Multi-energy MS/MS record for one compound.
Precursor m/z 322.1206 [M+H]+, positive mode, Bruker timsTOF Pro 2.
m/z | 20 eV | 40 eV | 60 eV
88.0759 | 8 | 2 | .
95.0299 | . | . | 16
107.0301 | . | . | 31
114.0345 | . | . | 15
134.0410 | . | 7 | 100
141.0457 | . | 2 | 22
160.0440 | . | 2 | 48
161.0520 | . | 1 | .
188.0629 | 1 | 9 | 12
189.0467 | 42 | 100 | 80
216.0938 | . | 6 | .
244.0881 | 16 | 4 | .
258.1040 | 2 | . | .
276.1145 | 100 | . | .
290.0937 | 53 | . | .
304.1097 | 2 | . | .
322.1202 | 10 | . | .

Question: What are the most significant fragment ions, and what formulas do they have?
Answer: 290.0937 C14H13FN3O3+, 276.1145 C14H15FN3O2+, 244.0881 C13H11FN3O+, 189.0467 C10H6FN2O+, 188.0629 C10H7FN3+, 160.0440 C9H5FN2+, 95.0299 C6H4F+
Question: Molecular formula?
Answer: C15H16FN3O4
Question: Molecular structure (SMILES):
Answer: n1(-c2cccc(F)c2)ccc(C(=O)NC(C)(COC)C(=O)O)n1
